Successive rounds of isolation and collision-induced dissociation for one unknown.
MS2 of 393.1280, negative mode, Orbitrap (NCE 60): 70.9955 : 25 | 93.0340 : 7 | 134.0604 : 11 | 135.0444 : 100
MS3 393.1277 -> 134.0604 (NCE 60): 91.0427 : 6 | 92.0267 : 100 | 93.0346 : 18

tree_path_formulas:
C22H21N2O3S- -(C14H13NO2S)-> C8H8NO-
Q: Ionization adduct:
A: [M-H]-
Q: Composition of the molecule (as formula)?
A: C22H22N2O3S
Q: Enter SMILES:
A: CC(=O)c1ccc(OCC(=O)NCc2sc(-c3ccccc3C)nc2C)cc1
